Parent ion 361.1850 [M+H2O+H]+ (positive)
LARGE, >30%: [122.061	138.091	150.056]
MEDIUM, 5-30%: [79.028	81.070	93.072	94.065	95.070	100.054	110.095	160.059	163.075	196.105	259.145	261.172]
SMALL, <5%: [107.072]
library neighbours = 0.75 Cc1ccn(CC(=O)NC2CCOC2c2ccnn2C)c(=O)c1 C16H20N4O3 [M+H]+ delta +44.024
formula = C18H22N4O3
fragments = 138.091 C8H12NO+; 122.061 C7H8NO+; 94.065 C6H8N+
smiles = Cc1nnc(C23CCCC2CN(C(=O)c2oc(C4CC4)nc2C)C3)o1
instrument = Bruker timsTOF Pro 2
collision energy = 40 eV
ccs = 149.5
